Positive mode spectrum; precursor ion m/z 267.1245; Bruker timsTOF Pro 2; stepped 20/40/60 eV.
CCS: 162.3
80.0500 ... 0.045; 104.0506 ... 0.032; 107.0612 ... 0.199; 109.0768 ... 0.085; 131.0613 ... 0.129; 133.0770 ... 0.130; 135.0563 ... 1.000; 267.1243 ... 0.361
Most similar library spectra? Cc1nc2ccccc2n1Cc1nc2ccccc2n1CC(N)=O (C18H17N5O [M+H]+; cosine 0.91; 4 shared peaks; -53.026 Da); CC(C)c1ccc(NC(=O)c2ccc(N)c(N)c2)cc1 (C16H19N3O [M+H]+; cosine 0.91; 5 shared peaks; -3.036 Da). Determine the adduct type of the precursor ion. [M+H]+. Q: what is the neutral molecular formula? C15H14N4O. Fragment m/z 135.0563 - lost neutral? C8H8N2. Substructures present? amide, pyridine. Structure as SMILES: c1ccc(NC(=O)Cc2c[nH]c3ncccc23)c(C)n1.
